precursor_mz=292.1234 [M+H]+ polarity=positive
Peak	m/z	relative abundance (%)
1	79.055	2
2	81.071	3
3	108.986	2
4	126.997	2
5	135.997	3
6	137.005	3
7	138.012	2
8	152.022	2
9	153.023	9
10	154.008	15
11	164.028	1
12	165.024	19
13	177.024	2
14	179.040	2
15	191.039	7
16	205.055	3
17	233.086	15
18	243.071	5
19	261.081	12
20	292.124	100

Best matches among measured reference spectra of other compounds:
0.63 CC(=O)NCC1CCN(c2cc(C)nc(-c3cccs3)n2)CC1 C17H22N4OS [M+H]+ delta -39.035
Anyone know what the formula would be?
C13H17N5OS
Proposed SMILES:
CNC(=O)C1CC(C)CN(c2ncnc3scnc23)C1
Compound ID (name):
N,5-dimethyl-1-{[1,3]thiazolo[5,4-d]pyrimidin-7-yl}piperidine-3-carboxamide
Instrument:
Bruker timsTOF Pro 2
Energy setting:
20/40/60 eV combined
CCS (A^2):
164.6
